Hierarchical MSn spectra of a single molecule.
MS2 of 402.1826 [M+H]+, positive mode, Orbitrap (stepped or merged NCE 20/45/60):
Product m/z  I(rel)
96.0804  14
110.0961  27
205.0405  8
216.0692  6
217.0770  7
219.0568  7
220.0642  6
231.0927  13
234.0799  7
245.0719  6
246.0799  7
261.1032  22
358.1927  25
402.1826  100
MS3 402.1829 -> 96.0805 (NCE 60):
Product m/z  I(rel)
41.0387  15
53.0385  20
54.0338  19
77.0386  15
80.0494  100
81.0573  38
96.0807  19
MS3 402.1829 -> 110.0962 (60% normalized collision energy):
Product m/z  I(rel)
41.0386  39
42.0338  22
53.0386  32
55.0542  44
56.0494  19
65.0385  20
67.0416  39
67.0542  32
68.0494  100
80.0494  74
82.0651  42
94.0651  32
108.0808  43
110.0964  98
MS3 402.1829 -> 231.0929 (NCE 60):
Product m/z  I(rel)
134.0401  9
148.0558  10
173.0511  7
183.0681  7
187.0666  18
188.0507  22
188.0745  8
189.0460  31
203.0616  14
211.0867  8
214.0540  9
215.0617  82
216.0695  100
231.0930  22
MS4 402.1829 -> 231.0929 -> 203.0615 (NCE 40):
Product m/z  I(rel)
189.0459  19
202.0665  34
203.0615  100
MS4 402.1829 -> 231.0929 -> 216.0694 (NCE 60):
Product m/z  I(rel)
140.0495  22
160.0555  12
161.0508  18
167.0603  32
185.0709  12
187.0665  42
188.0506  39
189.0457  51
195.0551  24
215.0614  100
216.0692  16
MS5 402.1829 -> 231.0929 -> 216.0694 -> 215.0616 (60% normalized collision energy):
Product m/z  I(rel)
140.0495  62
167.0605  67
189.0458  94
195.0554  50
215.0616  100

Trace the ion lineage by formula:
C21H25FN3O4+ -(C15H15FN2O4)-> C6H10N+
C21H25FN3O4+ -(C14H13FN2O4)-> C7H12N+
C21H25FN3O4+ -(C8H13NO3)-> C13H12FN2O+ -(C2H4)-> C11H8FN2O+
C21H25FN3O4+ -(C8H13NO3)-> C13H12FN2O+ -(CH3)-> C12H9FN2O+ -(H)-> C12H8FN2O+
- What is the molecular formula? C21H24FN3O4
- What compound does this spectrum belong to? Moxifloxacin
- Inferred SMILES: COc1c(N2CC3CCCNC3C2)c(F)cc2c(=O)c(C(=O)O)cn(C3CC3)c12
